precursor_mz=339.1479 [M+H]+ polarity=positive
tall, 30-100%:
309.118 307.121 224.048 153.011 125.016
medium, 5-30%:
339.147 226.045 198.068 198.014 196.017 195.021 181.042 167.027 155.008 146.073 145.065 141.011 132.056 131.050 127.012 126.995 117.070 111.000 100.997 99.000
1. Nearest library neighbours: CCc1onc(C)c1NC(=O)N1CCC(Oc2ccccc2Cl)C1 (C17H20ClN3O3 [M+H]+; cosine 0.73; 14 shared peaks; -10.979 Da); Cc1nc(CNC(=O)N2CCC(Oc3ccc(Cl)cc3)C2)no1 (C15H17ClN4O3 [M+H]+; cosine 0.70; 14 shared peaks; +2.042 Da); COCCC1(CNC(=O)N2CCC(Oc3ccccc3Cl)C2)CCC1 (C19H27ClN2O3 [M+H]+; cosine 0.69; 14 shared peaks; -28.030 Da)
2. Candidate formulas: C18H18F4N2 (0.0 ppm), C17H23ClN2O3 (+2.7 ppm), C12H21ClF2N6O (-8.0 ppm), C10H19F5N4O3 (+8.6 ppm); 54 CHNOPSFCl formulas within 10 ppm
3. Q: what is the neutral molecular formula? C17H23ClN2O3
4. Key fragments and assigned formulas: 307.121 C16H20ClN2O2+, 224.048 C11H11ClNO2+, 196.017 C9H7ClNO2+, 153.011 C8H6ClO+, 125.016 C7H6Cl+
5. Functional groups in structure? methoxy; urea; benzene ring; pyrrolidine; aryl chloride
6. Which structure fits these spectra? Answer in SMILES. C1(Oc2ccccc2Cl)CCN(C(=O)NCC2(OC)CCC2)C1
7. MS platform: Bruker timsTOF Pro 2
8. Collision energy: stepped 20/40/60 eV
9. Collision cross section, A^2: 177.1
